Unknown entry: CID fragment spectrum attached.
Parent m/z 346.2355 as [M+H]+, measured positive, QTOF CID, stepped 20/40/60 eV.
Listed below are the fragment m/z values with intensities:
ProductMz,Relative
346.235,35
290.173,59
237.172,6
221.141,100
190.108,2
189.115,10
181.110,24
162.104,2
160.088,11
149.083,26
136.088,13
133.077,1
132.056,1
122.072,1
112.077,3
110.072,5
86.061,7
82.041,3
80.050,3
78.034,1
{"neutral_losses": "C4H8 (butene) to 290.173", "formula": "C17H27N7O", "groups": "methoxy; tertiary amine; pyrrolidine", "smiles": "COC1CC(c2nc(C3CC3)n[nH]2)N(Cc2ncnn2C(C)(C)C)C1"}
